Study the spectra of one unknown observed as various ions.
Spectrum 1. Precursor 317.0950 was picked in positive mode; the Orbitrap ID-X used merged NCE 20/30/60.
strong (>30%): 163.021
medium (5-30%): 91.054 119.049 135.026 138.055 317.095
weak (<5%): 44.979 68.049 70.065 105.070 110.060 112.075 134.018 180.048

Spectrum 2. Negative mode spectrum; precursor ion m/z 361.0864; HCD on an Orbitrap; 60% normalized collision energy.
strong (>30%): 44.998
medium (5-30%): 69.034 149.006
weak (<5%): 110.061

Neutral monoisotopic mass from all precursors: 316.0877 from 317.0950 as [M+H]+, 316.0882 from 361.0864 as [M+HCOO]-.
- What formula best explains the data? C16H16N2O3S
- What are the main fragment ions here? from the [M+H]+ precursor, 163.021 C9H7OS+, 138.055 C7H8NO2+, 135.026 C8H7S+, 134.018 C8H6S+, 68.049 C4H6N+
- Which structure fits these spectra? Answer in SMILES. n1oc(C)c(CC(=O)NCc2cc(-c3ccco3)cs2)c1C
